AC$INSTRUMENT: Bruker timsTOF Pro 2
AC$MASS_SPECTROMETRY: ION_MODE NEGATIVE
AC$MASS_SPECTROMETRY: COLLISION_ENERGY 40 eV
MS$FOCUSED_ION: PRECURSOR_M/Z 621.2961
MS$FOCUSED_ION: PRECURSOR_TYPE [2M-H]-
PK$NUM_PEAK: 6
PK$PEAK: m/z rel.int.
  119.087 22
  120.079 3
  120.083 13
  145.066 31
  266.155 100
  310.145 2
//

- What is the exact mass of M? 311.1521
- Parent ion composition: C38H41N2O6-
- For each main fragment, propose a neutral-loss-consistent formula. 266.155 C18H20NO-; 145.066 C10H9O-; 120.083 C8H10N-; 119.087 C9H11-
- Annotate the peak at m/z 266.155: C18H20NO-
- Formula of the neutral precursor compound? C19H21NO3
- Unsaturation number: 10
- Which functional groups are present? carboxylic acid; amide; benzene ring
- Annotated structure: CCc1ccccc1CC(=O)Nc1cccc(C(C)C(=O)O)c1
